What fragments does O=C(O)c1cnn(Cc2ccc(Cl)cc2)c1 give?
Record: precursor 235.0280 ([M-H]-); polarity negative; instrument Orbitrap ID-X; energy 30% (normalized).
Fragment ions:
W, 0-5%:
151.006 66.022 [C3H2N2-]
S, 30-100%:
191.038 [C10H8ClN2-] 125.016 [C7H6Cl-] 65.014 [C3HN2-]
